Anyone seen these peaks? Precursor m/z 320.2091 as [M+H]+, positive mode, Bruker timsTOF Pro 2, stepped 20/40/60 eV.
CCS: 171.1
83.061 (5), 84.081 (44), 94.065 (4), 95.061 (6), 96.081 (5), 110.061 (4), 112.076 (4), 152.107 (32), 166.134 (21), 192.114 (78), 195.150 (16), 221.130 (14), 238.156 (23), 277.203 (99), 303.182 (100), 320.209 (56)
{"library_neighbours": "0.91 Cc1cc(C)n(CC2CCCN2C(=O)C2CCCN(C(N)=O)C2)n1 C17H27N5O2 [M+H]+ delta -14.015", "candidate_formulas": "C16H25N5O2 (+3.1 ppm), C16H33NOS2 (+4.6 ppm), C11H26ClN9 (+5.8 ppm), C11H25F4N5O (+7.2 ppm); 12 CHNOPSFCl formulas within 10 ppm", "formula": "C16H25N5O2", "precursor_ion": "C16H26N5O2+", "neutral_losses": "H3N (ammonia) to 303.182, CHNO (isocyanic acid) to 277.203", "rdbe": "7", "smiles": "C1CC(Cn2cc(C)cn2)N(C(=O)C2CCCN(C(N)=O)C2)C1"}
